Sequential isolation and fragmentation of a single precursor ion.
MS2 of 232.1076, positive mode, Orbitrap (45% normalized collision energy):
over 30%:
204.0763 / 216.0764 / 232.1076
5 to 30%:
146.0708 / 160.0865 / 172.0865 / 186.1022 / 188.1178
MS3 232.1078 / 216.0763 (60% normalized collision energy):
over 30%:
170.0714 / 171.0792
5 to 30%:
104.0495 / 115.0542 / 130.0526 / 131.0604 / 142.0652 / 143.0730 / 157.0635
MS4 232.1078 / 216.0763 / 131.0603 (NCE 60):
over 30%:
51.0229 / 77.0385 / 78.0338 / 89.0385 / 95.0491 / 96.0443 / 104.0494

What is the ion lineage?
C12H14N3O2+, minus CH4 gives C11H10N3O2+, minus C3H3NO2 gives C8H7N2+
{"adduct": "[M+H]+", "formula": "C12H13N3O2", "smiles": "Cc1nn(C)c2nc(C3CC3)cc(C(=O)O)c12"}
